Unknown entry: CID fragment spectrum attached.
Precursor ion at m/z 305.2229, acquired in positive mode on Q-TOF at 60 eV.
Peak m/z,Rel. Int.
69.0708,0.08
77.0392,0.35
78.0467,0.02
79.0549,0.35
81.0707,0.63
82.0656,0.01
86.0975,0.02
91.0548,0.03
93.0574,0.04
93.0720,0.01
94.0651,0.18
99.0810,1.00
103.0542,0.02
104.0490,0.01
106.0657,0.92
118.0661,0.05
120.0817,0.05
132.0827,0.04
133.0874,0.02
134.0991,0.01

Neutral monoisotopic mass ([M+H]+): 305.2229 - 1.0073 = 304.2156 Da
Of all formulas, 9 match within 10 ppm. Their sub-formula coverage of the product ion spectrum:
C18H28N2O2 +1.8 ppm, 98%
C15H29FN2O3 -2.0 ppm, 48%
C16H33O3P -3.6 ppm, 45%
C11H25FN8O +6.9 ppm, 62%
C15H32N2O2S -9.3 ppm, 45%
Looks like C18H28N2O2 is the answer: fragments fit, +1.8 ppm, RDBE 6.
Major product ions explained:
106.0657 C7H8N+, loss of C11H21NO2
99.0810 C6H11O+, loss of C12H18N2O
94.0651 C6H8N+, loss of C12H21NO2
81.0707 C6H9+, loss of C12H20N2O2
79.0549 C6H7+, loss of C12H22N2O2
77.0392 C6H5+, loss of C12H24N2O2; phenyl
69.0708 C5H9+, loss of C13H20N2O2
Which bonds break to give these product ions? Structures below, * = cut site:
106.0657 *C(*)Nc1ccccc1
99.0810 *C1CCOCC1C
94.0651 *Nc1ccccc1
79.0549 *c1ccccc1
The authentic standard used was 3-methyl-N-[3-methyl-2-(phenylamino)butyl]oxane-4-carboxamide, C18H28N2O2, SMILES CC(C)C(CNC(=O)C1CCOCC1C)Nc1ccccc1.
